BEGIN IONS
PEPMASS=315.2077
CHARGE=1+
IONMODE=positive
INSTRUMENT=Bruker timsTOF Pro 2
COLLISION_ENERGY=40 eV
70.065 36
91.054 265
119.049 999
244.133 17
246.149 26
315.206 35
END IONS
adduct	[M+H]+
formula	C19H26N2O2
fragments	119.049 C8H7O+, 91.054 C7H7+, 70.065 C4H8N+
diagnostic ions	91.054 = benzyl/tropylium, 70.065 = pyrrolinium (proline/pyrrolidine immonium)
smiles	O=C(c1cccc(CN2CCCC2)c1)N1CCC2(CCOC2)C1
